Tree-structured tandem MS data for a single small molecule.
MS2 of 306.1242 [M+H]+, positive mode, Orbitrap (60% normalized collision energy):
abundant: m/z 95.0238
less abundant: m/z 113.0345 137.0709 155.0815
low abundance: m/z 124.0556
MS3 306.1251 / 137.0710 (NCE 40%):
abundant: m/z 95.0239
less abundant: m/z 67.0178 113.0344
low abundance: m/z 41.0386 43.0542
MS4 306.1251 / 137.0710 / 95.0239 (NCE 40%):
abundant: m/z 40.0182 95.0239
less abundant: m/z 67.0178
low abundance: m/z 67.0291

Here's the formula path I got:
C15H17FN3O3+, minus C8H8FNO2 gives C7H9N2O+, minus C3H6 gives C4H3N2O+
formula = C15H16FN3O3
smiles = c1ccc(F)c(C(NC(=O)c2ccn(C(C)C)n2)C(=O)O)c1
